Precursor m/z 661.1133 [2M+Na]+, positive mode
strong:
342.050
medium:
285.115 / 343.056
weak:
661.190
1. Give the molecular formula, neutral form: C16H14ClNO4
2. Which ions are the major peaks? 342.050 C16H14ClNNaO4+
3. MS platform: Bruker timsTOF Pro 2
4. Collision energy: 40 eV
5. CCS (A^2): 236.0
